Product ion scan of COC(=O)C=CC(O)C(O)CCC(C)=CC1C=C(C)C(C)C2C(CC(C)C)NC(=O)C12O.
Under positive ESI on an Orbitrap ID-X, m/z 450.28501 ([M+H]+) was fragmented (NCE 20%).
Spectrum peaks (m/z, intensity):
strong (>30%): 234.18562 382.23805 432.27466
medium (5-30%): 86.09637 167.07047 199.09675 218.15446 232.17010 236.16490 316.22742 364.22721 400.24833 414.26418 450.28476
weak (<5%): 181.08614 206.15403 220.16980 286.21672 288.23299 396.25407
